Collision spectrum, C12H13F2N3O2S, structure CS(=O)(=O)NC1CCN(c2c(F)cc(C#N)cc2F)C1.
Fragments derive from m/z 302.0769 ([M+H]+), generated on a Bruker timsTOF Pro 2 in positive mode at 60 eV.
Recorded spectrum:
strong (>30%): 145.0202 [C8H2FN2+] 165.0266 [C8H3F2N2+] 173.0265
medium (5-30%): 88.0184 100.0188 118.0096 120.0251 125.0144 138.0155 [C7H2F2N+] 152.0311 [C8H4F2N+] 166.0247 167.0419 [C8H5F2N2+]
